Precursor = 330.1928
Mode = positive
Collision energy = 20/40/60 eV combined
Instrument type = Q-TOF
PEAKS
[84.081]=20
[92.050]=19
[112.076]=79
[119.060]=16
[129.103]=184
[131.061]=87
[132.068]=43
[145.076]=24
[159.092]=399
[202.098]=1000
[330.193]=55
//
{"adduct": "[M+H]+", "neutral_mass": "329.1852", "precursor_ion": "C17H24N5O2+", "fragments": "202.098 C11H12N3O+, 159.092 C10H11N2+, 131.061 C8H7N2+, 129.103 C6H13N2O+, 112.076 C6H10NO+", "diagnostic_ions": "84.081 = tetrahydropyridinium (piperidine type)", "formula": "C17H23N5O2", "rdbe": "9", "groups": "amide, urea, benzene ring, piperidine, imidazole", "smiles": "NC(=O)C1CCN(C(=O)NCCCc2nc3ccccc3[nH]2)CC1"}
